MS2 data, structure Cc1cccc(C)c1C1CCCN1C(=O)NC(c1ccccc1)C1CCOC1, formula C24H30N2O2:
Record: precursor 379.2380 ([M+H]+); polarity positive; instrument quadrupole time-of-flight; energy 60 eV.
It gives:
70.066 51 C4H8N+
91.055 100 C7H7+
105.071 23 C8H9+
119.086 23 C9H11+
128.063 48 C10H8+
131.087 25 C10H11+
144.094 25 C11H12+
159.118 17 C12H15+
